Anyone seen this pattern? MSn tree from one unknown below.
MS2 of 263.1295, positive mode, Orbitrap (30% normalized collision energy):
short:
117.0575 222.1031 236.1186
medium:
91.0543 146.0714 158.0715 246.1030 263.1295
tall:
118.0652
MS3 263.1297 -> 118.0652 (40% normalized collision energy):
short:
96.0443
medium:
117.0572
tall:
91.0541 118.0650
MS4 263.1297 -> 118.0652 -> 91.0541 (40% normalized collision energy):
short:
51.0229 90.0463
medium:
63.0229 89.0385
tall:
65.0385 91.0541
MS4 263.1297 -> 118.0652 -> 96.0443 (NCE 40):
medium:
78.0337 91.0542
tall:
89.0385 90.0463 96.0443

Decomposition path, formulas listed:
C16H15N4+ -(C8H7N3)-> C8H8N+ -(CHN)-> C7H7+
Question: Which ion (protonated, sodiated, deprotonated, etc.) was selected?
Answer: [M+H]+
Question: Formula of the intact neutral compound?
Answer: C16H14N4
Question: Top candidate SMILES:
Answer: c1nc(NC2CC2c2cccnc2)c2ccccc2n1
